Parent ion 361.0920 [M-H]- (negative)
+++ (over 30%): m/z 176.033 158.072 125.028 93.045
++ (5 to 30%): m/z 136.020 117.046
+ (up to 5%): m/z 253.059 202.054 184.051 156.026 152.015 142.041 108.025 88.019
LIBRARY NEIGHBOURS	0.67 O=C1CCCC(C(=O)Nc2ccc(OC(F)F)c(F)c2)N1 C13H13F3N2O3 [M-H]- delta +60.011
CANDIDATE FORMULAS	C17H13F3N4O2 (+0.6 ppm), C15H10N10O2 (+1.3 ppm), C11H18ClF3N4O4 (+6.7 ppm), C12H28ClN2O2PS2 (-7.1 ppm), C9H14F4N6O5 (+8.6 ppm); 119 CHNOPSFCl formulas within 10 ppm
FORMULA	C17H13F3N4O2
FRAGMENTS	176.033 C7H5F3NO-, 158.072 C9H8N3-, 156.026 C7H4F2NO-, 136.020 C7H3FNO-, 93.045 C5H5N2-
NAME	N-[4-(difluoromethoxy)-3-fluorophenyl]-5-methyl-1-(pyridin-2-yl)-1H-pyrazole-4-carboxamide
SMILES	Cc1c(C(=O)Nc2ccc(OC(F)F)c(F)c2)cnn1-c1ccccn1
INSTRUMENT	Bruker timsTOF Pro 2
COLLISION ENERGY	40 eV
CCS	183.9
